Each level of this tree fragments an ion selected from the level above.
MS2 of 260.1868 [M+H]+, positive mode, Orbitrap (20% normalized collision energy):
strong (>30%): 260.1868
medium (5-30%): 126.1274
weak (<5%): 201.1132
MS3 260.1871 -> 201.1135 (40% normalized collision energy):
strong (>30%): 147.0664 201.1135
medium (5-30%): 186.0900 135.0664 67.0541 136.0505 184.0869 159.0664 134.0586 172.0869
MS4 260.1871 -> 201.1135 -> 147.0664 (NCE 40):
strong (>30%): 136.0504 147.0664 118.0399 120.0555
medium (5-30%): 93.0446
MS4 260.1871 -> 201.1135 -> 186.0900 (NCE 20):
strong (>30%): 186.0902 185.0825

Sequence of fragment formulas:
C14H22N5+ -(C3H9N)-> C11H13N4+ -(C4H6)-> C7H7N4+
C14H22N5+ -(C3H9N)-> C11H13N4+ -(CH3)-> C10H10N4+
- what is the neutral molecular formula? C14H21N5
- Identify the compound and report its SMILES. CCCN1CCC(CNc2nccc3[nH]cnc23)C1
